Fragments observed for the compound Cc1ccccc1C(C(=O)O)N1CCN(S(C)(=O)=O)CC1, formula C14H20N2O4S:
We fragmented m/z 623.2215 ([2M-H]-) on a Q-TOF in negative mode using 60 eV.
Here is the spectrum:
**>30%** 78.987,132.082,239.086
**5-30%** 63.963,120.012
**<5%** 93.997,116.050,130.066,163.055
Ion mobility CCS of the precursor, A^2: 244.0
